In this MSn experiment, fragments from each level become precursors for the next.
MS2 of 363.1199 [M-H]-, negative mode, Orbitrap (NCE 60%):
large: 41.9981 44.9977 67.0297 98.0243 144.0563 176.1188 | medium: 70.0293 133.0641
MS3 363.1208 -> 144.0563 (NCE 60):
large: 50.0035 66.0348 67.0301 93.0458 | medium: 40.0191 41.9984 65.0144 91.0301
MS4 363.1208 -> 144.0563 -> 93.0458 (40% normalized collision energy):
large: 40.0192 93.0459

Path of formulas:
C18H15N6O3- -(C10H9N3O3)-> C8H6N3- -(C3HN)-> C5H5N2-
Anyone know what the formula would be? C18H16N6O3
Predicted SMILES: c1(CNC(=O)CCc2nc(-c3ccco3)no2)ccnc(-n2ccnc2)c1
